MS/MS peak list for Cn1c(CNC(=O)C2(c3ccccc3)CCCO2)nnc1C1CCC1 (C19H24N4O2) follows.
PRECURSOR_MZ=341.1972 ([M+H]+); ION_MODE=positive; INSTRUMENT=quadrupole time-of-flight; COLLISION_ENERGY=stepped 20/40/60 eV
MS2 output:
strong (>30%): 105.0337 [C7H5O+] 147.0809 [C10H11O+] 167.1296 [C8H15N4+] 341.1981 [C19H25N4O2+]
medium (5-30%): 77.0385 [C6H5+] 110.0715 [C5H8N3+] 122.0716 [C6H8N3+] 139.0983 [C6H11N4+] 150.1031 [C8H12N3+]
weak (<5%): 91.0544 [C7H7+] 138.1026 [C7H12N3+] 313.1669 [C17H21N4O2+]
CCS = 182.5
